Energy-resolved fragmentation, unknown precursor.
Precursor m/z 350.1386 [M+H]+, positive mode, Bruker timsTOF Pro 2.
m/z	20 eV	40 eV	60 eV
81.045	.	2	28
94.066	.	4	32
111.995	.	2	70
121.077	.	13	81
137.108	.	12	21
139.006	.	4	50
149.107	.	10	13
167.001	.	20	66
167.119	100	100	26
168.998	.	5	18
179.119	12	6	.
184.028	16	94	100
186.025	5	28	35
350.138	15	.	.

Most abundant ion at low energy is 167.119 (C9H15N2O+); at high energy it is 184.028 (C7H7ClN3O+).
formula	C16H20ClN5O2
smiles	c1(C(N)=O)cnc(NCC2CCOC2c2ccnn2CC)c(Cl)c1
